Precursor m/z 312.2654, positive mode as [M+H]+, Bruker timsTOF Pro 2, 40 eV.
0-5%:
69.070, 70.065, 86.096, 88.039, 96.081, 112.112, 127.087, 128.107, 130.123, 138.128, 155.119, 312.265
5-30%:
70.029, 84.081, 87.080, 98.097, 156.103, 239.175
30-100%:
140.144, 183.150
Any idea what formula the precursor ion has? C17H34N3O2+. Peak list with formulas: 183.150 C10H19N2O+; 156.103 C8H14NO2+; 140.144 C9H18N+; 98.097 C6H12N+; 84.081 C5H10N+. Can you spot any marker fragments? 84.081 = tetrahydropyridinium (piperidine type). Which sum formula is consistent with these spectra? C17H33N3O2. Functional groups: tertiary amine, urea, piperidine, morpholine. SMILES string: C(CC)CN1CCC(NC(=O)N2CCOC(C)(CC)C2)CC1.
